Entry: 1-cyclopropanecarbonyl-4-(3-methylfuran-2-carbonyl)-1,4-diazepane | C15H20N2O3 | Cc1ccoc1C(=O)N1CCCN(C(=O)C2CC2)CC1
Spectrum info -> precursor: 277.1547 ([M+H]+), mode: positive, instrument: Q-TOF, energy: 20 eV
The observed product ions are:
up to 5% at m/z 163.087,191.119.
5 to 30% at m/z 109.029,166.087,195.114.
over 30% at m/z 127.087,209.129,277.156.
